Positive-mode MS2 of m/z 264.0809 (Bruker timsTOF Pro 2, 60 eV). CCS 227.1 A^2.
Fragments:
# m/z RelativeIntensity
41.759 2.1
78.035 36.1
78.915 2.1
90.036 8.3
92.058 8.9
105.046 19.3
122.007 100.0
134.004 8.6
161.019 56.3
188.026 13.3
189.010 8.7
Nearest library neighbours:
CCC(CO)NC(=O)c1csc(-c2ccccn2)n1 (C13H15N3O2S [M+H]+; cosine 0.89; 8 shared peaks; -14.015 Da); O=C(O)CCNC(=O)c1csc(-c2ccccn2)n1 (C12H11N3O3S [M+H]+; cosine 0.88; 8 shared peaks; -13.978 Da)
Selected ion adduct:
[M+H]+
Formulas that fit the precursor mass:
C8H16ClF2NO4 (+0.1 ppm), C10H7F2N7 (+2.0 ppm), C12H13N3O2S (+2.9 ppm), C9H11F6NO (-3.3 ppm); 31 CHNOPSFCl formulas within 10 ppm
Identify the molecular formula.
C12H13N3O2S
Formula, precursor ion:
C12H14N3O2S+
Can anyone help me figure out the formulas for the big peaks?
188.026 C9H6N3S+; 161.019 C8H5N2S+; 78.035 C5H4N+
Report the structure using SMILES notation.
c1ccc(-c2nc(C(=O)NC(C)CO)cs2)nc1
What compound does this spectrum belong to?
N-[(2S)-1-hydroxypropan-2-yl]-2-(pyridin-2-yl)-1,3-thiazole-4-carboxamide
